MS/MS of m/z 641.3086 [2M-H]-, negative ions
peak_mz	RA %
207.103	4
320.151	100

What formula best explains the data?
C17H23NO5
MS2 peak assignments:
320.151 C17H22NO5-
Compound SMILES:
COc1ccc(CCCCC(=O)N2CCOCC2C(=O)O)cc1
Instrument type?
Bruker timsTOF Pro 2
Which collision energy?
20 eV
Collision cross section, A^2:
244.0
